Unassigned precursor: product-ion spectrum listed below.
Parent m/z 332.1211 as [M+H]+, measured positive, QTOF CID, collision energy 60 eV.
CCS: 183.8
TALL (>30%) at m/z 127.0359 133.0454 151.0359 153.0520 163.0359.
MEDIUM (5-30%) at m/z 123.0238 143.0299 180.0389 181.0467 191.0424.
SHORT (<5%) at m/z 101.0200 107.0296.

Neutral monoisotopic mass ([M+H]+): 332.1211 - 1.0073 = 331.1138 Da
59 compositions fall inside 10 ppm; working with C17H15F2N3O2 (+1.8 ppm; RDBE 11).
Fragment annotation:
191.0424 C10H5F2N2+, loss of C7H11NO2
153.0520 C9H7F2+, loss of C8H9N3O2
151.0359 C9H5F2+, loss of C8H11N3O2
133.0454 C9H6F+, loss of C8H10FN3O2
127.0359 C7H5F2+, loss of C10H11N3O2
107.0296 C7H4F+, loss of C10H12FN3O2
Substructure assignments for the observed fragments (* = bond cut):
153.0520 *C1CC1c1ccc(F)cc1F
151.0359 *C1CC1c1ccc(F)cc1F
127.0359 *C(*)c1ccc(F)cc1F
Answer: C17H15F2N3O2, CCCc1nc(-c2noc(C3CC3c3ccc(F)cc3F)n2)co1
